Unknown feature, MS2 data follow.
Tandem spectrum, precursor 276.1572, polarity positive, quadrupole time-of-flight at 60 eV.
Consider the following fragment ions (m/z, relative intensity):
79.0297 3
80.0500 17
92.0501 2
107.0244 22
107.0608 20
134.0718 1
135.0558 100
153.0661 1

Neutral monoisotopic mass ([M+H]+): 276.1572 - 1.0073 = 275.1499 Da
Candidates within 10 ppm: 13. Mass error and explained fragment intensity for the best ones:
C12H17N7O +1.7 ppm, 100%
C9H18FN7O2 -2.5 ppm, 26%
C10H22N5O2P -4.3 ppm, 26%
C16H21NO3 -8.1 ppm, 12%
C14H26ClNS +9.0 ppm, 25%
We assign C12H17N7O, which fits the MS/MS peaks best (+1.7 ppm; RDBE = 8).
Fragment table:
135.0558 C7H7N2O+, loss of C5H11N5
107.0608 C6H7N2+, loss of C6H11N5O
107.0244 C5H3N2O+, loss of C7H15N5
80.0500 C5H6N+, loss of C7H12N6O
Correct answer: CCCC(NC(=O)c1cn2c(n1)CCC2)c1nnn[nH]1 with formula C12H17N7O
